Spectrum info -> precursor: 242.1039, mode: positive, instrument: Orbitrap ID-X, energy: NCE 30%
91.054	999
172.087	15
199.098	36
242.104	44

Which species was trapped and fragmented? [M+H]+
Monoisotopic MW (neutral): 241.0964
What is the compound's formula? C12H11N5O
Suggested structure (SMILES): Nc1nc(OCc2ccccc2)c2[nH]cnc2n1
Name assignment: o6-benzylguanine
